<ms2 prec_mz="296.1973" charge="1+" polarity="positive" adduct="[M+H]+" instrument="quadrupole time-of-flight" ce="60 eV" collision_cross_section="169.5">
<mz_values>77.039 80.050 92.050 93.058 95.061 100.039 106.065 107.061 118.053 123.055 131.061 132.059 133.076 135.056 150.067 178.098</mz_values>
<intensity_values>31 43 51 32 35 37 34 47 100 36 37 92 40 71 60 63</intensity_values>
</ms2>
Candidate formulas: C15H25N3O3 (+1.5 ppm), C9H26N7O2P (+5.0 ppm), C13H22FN7 (-6.9 ppm), C15H28ClF2N (+7.4 ppm), C12H29N3O3S (-10.0 ppm); 14 CHNOPSFCl formulas within 10 ppm
Formula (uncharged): C15H25N3O3
Formula, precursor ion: C15H26N3O3+
Write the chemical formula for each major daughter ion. 178.098 C9H12N3O+, 150.067 C7H8N3O+, 135.056 C7H7N2O+, 133.076 C8H9N2+, 118.053 C7H6N2+, 107.061 C6H7N2+, 92.050 C6H6N+, 80.050 C5H6N+
Functional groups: amide, methoxy, pyrazole
Canonical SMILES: CCN(CC(OC)OC)C(=O)c1c(C2CCC2)cnn1C
